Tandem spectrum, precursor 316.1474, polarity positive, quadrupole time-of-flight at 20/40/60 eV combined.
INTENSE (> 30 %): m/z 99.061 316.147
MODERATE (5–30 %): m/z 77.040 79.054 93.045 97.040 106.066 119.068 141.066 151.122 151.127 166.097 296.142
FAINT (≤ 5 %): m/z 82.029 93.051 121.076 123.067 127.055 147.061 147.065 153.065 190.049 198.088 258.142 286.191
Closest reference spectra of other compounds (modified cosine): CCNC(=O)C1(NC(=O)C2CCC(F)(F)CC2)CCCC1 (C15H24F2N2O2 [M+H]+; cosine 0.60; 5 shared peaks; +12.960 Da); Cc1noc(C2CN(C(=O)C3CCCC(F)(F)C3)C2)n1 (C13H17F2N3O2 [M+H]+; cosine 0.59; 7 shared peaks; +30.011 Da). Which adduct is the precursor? [M+H]+. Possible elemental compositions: C14H19F2N3O3 (+2.1 ppm), C10H18FN9S (+3.6 ppm), C8H22ClN7O4 (-6.5 ppm); 34 CHNOPSFCl formulas within 10 ppm. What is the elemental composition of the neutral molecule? C14H19F2N3O3. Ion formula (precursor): C14H20F2N3O3+. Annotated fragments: 296.142 C14H19FN3O3+, 166.097 C8H12N3O+, 99.061 C6H8F+, 97.040 C4H5N2O+, 79.054 C6H7+. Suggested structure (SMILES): Cc1noc(COC2CN(C(=O)C3CCCC(F)(F)C3)C2)n1.
